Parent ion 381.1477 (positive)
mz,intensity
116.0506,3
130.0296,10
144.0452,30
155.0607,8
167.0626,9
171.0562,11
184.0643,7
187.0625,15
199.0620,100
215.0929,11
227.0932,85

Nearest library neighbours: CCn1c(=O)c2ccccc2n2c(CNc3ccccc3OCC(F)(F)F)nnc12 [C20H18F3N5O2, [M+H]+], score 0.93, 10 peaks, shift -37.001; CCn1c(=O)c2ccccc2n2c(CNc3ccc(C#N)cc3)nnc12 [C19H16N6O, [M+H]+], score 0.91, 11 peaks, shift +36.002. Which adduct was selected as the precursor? [M+H]+. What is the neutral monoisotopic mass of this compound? 380.1397. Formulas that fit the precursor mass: C19H17FN6O2 (+1.9 ppm), C16H21ClF4N4 (+3.5 ppm), C15H22F6O4 (-4.7 ppm), C22H16N6O (+4.9 ppm), C22H24N2S2 (+6.1 ppm); 116 CHNOPSFCl formulas within 10 ppm. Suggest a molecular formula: C19H17FN6O2. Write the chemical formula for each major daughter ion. 227.0932 C12H11N4O+; 215.0929 C11H11N4O+; 167.0626 C8H8FN2O+. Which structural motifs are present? amide; aniline nitrogen; benzene ring; pyrimidine; aryl fluoride. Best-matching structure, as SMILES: CCn1c(=O)c2ccccc2n2c(CNc3ccc(C(N)=O)c(F)c3)nnc12. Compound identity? 4-[({4-ethyl-5-oxo-4H,5H-[1,2,4]triazolo[4,3-a]quinazolin-1-yl}methyl)amino]-2-fluorobenzamide. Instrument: Bruker timsTOF Pro 2. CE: 40 eV. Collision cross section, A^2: 193.7.
